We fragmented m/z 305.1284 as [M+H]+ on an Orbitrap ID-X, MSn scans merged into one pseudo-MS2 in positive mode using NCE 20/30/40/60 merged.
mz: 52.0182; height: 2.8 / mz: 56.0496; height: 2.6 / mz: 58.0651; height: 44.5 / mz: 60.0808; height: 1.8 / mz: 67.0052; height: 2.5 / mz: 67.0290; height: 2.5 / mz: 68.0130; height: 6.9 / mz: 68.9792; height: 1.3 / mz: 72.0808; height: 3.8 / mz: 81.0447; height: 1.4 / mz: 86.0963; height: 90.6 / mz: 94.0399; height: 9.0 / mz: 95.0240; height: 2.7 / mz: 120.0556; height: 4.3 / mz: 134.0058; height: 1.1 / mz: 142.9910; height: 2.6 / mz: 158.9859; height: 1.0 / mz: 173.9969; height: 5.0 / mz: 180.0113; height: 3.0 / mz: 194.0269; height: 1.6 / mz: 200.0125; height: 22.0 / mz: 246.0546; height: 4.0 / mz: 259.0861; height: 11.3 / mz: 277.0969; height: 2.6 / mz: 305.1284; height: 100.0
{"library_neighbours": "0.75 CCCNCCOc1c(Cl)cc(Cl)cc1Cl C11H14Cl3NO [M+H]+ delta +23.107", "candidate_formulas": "C9H14F2N8O2 (+1.1 ppm), C12H21F4O2P (-1.3 ppm), C11H20N4O4S (+2.0 ppm), C10H22ClFN2O5 (+3.3 ppm), C13H22Cl2N4 (-3.4 ppm); 22 CHNOPSFCl formulas within 5 ppm", "formula": "C11H20N4O4S", "rdbe": "4", "groups": "ester; tertiary amine; sulfonamide; pyrazole", "smiles": "CCOC(=O)c1cn[nH]c1S(=O)(=O)NCCN(C)CC"}
